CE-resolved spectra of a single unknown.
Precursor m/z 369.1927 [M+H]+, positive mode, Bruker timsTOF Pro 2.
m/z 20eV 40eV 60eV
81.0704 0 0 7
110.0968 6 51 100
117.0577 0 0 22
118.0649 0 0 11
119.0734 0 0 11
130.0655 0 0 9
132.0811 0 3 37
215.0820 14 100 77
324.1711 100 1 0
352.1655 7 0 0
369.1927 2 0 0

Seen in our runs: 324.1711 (C19H22N3O2+) tops the low-energy scan, 110.0968 (C7H12N+) tops the high-energy scan.
Propose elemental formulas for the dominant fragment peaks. 324.1711 C19H22N3O2+; 215.0820 C12H11N2O2+; 132.0811 C9H10N+; 119.0734 C8H9N+; 118.0649 C8H8N+; 117.0577 C8H7N+; 110.0968 C7H12N+
What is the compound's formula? C20H24N4O3
Candidate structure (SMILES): CCc1ccccc1-n1cc(O)c(C(=O)N2CC3CCCC3C2C(N)=O)n1
